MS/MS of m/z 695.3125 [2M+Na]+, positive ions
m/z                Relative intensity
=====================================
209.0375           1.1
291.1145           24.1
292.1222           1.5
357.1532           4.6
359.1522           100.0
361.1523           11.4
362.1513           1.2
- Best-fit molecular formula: C16H24N4O2S
- IHD? 7
- Substructures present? sulfone, imidazole, pyrazole
- Structure, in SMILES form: Cc1nc(S(=O)(=O)CCn2cccn2)n(C2CCCCC2)c1C
- Molecule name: 1-cyclohexyl-4,5-dimethyl-2-[2-(1H-pyrazol-1-yl)ethanesulfonyl]-1H-imidazole
- Which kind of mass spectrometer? Bruker timsTOF Pro 2
- CE: 40 eV
- Collision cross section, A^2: 257.4
